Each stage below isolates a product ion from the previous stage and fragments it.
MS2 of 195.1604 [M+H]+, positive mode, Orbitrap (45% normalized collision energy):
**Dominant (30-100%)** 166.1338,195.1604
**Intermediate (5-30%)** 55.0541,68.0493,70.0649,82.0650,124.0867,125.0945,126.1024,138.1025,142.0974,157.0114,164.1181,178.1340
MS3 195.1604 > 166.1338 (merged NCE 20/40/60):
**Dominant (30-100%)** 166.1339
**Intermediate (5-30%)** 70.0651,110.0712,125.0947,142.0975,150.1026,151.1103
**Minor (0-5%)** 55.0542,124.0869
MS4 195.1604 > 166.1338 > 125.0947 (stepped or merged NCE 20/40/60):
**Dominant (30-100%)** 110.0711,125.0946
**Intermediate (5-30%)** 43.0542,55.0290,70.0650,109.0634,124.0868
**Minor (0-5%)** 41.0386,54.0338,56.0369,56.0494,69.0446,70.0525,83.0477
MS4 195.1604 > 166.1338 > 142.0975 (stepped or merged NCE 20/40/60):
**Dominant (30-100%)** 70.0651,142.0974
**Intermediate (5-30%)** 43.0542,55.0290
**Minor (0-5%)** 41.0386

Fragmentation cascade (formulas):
C10H19N4+ -(CH3N)-> C9H16N3+ -(C3H5)-> C6H11N3+
Which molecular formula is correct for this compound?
C10H18N4
Write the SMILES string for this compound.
CC(C)c1nnc2n1CC(CN)CC2
